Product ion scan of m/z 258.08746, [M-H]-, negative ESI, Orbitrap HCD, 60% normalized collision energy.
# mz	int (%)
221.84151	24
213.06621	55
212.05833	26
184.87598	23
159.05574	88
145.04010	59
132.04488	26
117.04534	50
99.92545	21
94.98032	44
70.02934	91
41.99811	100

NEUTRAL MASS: 259.0957
PRECURSOR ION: C13H12N3O3-
FRAGMENTS: 213.06621 C12H9N2O2-; 159.05574 C9H7N2O-; 145.04010 C8H5N2O-; 70.02934 C3H4NO-; 41.99811 CNO-
NEUTRAL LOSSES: CH3NO (formamide (or NH3 + CO)) to 213.06621
DIAGNOSTIC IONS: 41.99811 = cyanate
FORMULA: C13H13N3O3
RDBE: 9
CLASS: Organoheterocyclic compounds > Isoindoles and derivatives > Isoindolines
GROUPS: lactam; imide; aniline nitrogen; benzene ring
SMILES: Nc1cccc2c1CN(C1CCC(=O)NC1=O)C2=O
NAME: Lenalidomide
